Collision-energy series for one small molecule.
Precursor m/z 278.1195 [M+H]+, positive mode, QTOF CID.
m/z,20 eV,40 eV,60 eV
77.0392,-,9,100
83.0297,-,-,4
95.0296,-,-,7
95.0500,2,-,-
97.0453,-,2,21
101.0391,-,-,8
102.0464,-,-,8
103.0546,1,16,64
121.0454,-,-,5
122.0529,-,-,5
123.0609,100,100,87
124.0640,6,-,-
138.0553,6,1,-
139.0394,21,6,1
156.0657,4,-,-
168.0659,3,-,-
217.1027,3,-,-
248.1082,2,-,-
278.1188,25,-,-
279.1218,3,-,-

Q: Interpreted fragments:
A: 139.0394 C7H7O3+; 123.0609 C8H8F+; 103.0546 C8H7+; 97.0453 C6H6F+
Q: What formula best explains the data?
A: C15H16FNO3
Q: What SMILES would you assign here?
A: Cc1ccc(CNC(=O)c2oc(CO)cc2C)cc1F
